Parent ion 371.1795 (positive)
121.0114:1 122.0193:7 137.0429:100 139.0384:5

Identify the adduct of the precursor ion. [M+H]+. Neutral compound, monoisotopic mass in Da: 370.1715. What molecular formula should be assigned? C21H26N2O2S. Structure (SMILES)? c1c(OC)ccc2c1CCCN2C(=O)CN(C)Cc1ccc(SC)cc1. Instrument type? Bruker timsTOF Pro 2. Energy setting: 40 eV. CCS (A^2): 191.2.
